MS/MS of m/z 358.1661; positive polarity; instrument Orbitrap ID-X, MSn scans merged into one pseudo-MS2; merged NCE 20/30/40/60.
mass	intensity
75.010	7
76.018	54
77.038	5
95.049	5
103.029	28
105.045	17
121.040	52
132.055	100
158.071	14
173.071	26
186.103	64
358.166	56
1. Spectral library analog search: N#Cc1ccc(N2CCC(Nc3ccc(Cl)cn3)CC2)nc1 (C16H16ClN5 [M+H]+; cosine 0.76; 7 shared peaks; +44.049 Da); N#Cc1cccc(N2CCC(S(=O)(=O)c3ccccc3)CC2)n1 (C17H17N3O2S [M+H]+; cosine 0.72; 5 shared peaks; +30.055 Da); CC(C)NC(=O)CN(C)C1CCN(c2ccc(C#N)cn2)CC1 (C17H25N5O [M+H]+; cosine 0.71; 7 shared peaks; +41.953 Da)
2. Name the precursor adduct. [M+H]+
3. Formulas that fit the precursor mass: C21H19N5O (-0.4 ppm), C10H24FN7O4S (-1.8 ppm), C15H24ClF4N3 (-1.9 ppm), C16H19F4N5 (+3.3 ppm), C12H28ClN5O3S (-3.7 ppm); 26 CHNOPSFCl formulas within 5 ppm
4. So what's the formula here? C21H19N5O
5. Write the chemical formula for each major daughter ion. 186.103 C11H12N3+; 132.055 C7H6N3+; 76.018 C5H2N+
6. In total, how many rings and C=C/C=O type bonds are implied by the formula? 15
7. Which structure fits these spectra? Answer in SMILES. C1CN(c2cc(C#N)ccn2)CCC1n1nc(-c2ccccc2)ccc1=O
